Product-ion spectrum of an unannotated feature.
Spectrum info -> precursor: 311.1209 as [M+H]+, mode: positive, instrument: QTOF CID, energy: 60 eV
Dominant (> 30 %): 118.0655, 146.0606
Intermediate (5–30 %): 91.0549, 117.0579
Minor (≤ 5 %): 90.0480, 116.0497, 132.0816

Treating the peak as [M+H]+ leaves a neutral of 311.1209 - 1.0073 = 310.1136 Da.
44 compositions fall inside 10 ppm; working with C15H16F2N2O3 (+2.3 ppm; RDBE 8).
Given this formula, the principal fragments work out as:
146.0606 C9H8NO+, loss of C6H9F2NO2
118.0655 C8H8N+, loss of C7H9F2NO3
91.0549 C4H8FO+, loss of C11H9FN2O2
What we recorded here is 1-{5-[3-(difluoromethoxy)azetidine-1-carbonyl]-2,3-dihydro-1H-indol-1-yl}ethan-1-one, with formula C15H16F2N2O3 and SMILES CC(=O)N1CCc2cc(C(=O)N3CC(OC(F)F)C3)ccc21.
